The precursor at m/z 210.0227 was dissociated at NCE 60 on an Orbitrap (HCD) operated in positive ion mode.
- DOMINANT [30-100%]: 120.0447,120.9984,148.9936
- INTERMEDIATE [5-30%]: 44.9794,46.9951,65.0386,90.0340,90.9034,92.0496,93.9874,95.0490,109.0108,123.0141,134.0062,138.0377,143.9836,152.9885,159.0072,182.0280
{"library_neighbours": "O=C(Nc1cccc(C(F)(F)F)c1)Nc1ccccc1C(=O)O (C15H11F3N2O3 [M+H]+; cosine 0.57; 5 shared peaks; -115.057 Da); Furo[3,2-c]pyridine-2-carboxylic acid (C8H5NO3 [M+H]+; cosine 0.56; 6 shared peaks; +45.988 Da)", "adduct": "[M+H]+", "formula": "C9H7NO3S"}
